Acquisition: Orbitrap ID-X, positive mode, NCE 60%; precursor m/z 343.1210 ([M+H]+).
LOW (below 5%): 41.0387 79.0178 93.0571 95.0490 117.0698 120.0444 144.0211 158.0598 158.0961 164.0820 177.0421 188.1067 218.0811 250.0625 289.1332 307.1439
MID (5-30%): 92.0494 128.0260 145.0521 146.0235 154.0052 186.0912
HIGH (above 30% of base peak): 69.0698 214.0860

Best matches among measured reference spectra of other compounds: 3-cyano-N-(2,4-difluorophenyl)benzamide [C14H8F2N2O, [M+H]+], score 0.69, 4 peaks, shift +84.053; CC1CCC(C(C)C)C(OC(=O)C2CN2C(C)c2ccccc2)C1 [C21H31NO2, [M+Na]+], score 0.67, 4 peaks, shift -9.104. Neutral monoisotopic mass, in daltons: 342.1135. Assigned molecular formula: C19H19ClN2O2. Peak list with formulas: 214.0860 C13H12NO2+, 186.0912 C12H12NO+, 154.0052 C7H5ClNO+, 146.0235 C8H4NO2+, 69.0698 C5H9+. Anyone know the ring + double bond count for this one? 11. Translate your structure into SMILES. O=C(Nc1ccccc1)c1ccc(Cl)c(NC(=O)C2CCCC2)c1. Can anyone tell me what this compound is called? 4-chloro-3-[(cyclopentylcarbonyl)amino]-N-phenylbenzamide.
